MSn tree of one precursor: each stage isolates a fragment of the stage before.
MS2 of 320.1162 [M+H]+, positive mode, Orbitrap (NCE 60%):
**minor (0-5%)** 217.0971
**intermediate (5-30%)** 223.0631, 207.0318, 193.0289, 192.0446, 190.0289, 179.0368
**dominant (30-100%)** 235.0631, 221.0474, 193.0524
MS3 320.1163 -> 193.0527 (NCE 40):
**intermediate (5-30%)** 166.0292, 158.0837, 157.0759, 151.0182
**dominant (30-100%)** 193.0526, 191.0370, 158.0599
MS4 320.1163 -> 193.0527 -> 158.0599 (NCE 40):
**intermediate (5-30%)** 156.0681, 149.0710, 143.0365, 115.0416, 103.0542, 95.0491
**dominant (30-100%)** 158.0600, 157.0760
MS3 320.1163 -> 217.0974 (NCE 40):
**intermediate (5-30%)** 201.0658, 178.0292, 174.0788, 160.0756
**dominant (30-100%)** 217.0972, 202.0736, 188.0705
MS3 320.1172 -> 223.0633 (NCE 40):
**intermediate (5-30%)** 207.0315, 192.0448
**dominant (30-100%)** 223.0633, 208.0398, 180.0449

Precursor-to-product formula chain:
C16H19ClN3O2+ -(C6H9NO2)-> C10H10ClN2+
C16H19ClN3O2+ -(C5H7NO)-> C11H12ClN2O+
Question: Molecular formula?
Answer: C16H18ClN3O2
Question: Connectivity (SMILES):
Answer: COc1ccc2ncc(Cl)c(N(C)CC(=O)NC3CC3)c2c1
